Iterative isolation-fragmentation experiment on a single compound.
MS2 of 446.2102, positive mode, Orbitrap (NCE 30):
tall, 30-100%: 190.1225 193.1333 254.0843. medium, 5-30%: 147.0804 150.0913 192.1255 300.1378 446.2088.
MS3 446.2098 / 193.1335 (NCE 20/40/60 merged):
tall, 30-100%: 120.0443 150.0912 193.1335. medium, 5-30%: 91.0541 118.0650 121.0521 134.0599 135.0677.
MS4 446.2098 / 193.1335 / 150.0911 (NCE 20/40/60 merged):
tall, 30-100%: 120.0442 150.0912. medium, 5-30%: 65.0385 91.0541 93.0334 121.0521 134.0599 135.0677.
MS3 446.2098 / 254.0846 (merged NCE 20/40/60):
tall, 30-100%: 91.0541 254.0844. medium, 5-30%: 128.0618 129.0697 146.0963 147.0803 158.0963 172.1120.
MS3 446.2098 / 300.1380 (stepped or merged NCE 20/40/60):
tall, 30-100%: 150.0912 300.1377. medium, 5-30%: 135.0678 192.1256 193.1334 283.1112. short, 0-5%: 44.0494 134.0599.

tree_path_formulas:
C23H32N3O4S+, minus C12H15NO3S gives C11H17N2O+, minus C2H5N gives C9H12NO+
C23H32N3O4S+, minus C11H16N2O gives C12H16NO3S+
Q: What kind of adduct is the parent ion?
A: [M+H]+
Q: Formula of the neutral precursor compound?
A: C23H31N3O4S
Q: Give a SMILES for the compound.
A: COc1ccccc1N1CCN(S(=O)(=O)CCNC(=O)CCCc2ccccc2)CC1
